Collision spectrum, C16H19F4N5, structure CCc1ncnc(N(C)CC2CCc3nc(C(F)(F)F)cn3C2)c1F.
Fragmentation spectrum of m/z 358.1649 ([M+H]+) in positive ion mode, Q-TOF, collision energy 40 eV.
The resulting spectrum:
168.0938[100] 338.1589[43] 203.0797[42] 183.0734[32] 358.1647[27] 156.0936[18] 208.1252[9] 327.1230[5]
CCS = 168.2
